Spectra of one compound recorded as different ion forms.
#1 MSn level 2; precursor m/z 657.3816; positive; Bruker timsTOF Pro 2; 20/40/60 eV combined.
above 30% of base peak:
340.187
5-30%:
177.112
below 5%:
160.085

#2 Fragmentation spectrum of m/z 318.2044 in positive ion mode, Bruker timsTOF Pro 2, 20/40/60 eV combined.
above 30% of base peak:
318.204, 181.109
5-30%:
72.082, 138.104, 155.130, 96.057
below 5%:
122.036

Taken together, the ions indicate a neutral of 317.1962 from 657.3816 as [2M+Na]+; 317.1971 from 318.2044 as [M+H]+.
Give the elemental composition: C15H23N7O. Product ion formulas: from the [M+H]+ precursor, 181.109 C8H13N4O+; 155.130 C7H15N4+; 138.104 C7H12N3+; 96.057 C4H6N3+; 72.082 C4H10N+. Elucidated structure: CC1CC1c1cc(NC(=O)Nc2ccn(CCN(C)C)n2)[nH]n1.
